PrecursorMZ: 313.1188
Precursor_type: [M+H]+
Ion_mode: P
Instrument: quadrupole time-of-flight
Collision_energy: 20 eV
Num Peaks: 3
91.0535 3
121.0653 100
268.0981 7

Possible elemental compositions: C17H16N2O4 (+1.7 ppm), C11H18F2N2O6 (-5.7 ppm), C10H18F6N2S (+6.5 ppm); 53 CHNOPSFCl formulas within 10 ppm
Molecular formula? C17H16N2O4
Fragmentation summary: 121.0653 C8H9O+; 91.0535 C7H7+
Structurally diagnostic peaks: 91.0535 = benzyl/tropylium
What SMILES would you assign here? O=C(Cn1c(=O)oc2ccccc21)NCc1cccc(OC)c1
